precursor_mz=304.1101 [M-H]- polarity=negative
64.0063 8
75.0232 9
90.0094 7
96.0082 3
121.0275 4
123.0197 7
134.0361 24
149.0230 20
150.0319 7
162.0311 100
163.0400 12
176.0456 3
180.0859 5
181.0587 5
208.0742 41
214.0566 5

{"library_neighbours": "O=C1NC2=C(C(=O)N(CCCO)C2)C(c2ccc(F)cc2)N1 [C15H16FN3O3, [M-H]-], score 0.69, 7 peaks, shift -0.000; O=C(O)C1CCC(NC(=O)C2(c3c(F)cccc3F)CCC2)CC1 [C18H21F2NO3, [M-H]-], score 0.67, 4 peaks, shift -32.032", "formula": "C15H16FN3O3", "smiles": "O=C1NC2=C(C(=O)N(CCCO)C2)C(c2cccc(F)c2)N1", "instrument": "Bruker timsTOF Pro 2", "collision_energy": "60 eV", "ccs": "170.0"}
